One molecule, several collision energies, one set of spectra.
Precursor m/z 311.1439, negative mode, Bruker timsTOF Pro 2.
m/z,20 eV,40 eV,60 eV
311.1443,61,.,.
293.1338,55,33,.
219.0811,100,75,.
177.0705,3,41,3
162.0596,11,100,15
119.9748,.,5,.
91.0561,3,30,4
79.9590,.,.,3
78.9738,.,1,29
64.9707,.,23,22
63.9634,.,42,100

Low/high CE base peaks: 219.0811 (C8H15N2O3S-) / 63.9634 (O2S-).
1. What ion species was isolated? [M-H]-
2. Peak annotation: 293.1338 C15H21N2O2S-, 219.0811 C8H15N2O3S-, 177.0705 C6H13N2O2S-, 162.0596 C6H12NO2S-, 91.0561 C7H7-, 78.9738 HNO2S-, 64.9707 HO2S-, 63.9634 O2S-
3. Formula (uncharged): C15H24N2O3S
4. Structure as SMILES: CC1CCCN(S(=O)(=O)NCC(O)Cc2ccccc2)C1
